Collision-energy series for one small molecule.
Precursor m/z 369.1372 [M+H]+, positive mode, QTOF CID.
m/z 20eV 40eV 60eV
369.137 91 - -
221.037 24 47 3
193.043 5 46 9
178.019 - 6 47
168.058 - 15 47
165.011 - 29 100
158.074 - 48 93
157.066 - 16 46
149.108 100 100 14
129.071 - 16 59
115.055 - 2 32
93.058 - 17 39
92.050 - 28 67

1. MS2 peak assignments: 221.037 C12H10ClO2+; 193.043 C11H10ClO+; 178.019 C10H7ClO+; 165.011 C9H6ClO+; 157.066 C11H9O+; 129.071 C10H9+; 115.055 C9H7+; 93.058 C6H7N+
2. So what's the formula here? C21H21ClN2O2
3. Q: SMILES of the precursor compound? O=C(C1CC12CCOc1ccc(Cl)cc12)N(Cc1ccccn1)C1CC1
